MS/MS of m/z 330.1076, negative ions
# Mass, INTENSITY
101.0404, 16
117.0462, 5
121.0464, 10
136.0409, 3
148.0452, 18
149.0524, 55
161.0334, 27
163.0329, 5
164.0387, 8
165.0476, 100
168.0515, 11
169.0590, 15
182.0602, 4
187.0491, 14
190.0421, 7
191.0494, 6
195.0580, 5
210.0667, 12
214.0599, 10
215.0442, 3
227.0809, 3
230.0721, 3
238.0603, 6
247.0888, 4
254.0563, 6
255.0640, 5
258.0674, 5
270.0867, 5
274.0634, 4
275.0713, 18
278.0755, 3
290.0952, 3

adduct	[M-H]-
formula	C14H16F3N3O3
fragments	275.0713 C13H10FN3O3-; 210.0667 C12H8N3O-; 187.0491 C8H6F3N2-; 161.0334 C6H4F3N2-; 149.0524 C8H6FN2-
groups	ester; amide; methoxy; pyrazole; trifluoromethyl
name	methyl 1-[3-(trifluoromethyl)-4,5,6,7-tetrahydro-1H-indazole-5-amido]cyclopropane-1-carboxylate
smiles	O=C(NC1(C(=O)OC)CC1)C1CCc2[nH]nc(C(F)(F)F)c2C1
instrument	Bruker timsTOF Pro 2
collision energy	40 eV
ccs	167.4
